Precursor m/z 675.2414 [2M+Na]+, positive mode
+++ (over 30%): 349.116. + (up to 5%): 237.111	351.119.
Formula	C18H18N2O4
Fragments	349.116 C18H18N2NaO4+
Instrument	Bruker timsTOF Pro 2
Collision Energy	20 eV
Ccs	238.8
